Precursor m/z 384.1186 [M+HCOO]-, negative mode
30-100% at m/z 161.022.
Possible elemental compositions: C16H16F3N3O2 (+2.8 ppm), C11H22F4NO4P (-5.5 ppm), C13H23ClFN3O2S (+6.0 ppm); 65 CHNOPSFCl formulas within 10 ppm. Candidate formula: C16H16F3N3O2. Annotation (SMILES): O=C(NCCOc1ccccc1C(F)(F)F)NCc1cccnc1. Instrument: Bruker timsTOF Pro 2. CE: 20 eV. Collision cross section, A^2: 189.2.
